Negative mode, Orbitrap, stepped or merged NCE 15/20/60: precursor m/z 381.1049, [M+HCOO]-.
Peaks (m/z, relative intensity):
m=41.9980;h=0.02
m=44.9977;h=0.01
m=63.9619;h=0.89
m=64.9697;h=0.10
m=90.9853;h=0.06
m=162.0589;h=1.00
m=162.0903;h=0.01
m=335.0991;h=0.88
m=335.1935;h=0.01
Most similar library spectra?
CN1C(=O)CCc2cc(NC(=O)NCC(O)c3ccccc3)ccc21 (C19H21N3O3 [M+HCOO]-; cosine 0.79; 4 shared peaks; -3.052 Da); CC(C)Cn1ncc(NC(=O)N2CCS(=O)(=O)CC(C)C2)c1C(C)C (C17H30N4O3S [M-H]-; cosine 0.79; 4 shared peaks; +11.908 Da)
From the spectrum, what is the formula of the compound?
C12H18F2N4O3S
Which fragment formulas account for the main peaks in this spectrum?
335.0991 C12H17F2N4O3S-, 162.0589 C6H12NO2S-, 90.9853 C2H3O2S-, 64.9697 HO2S-, 63.9619 O2S-
RDBE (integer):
5
Deduced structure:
CC1CCN(C(=O)Nc2cnn(CC(F)F)c2)CCS1(=O)=O
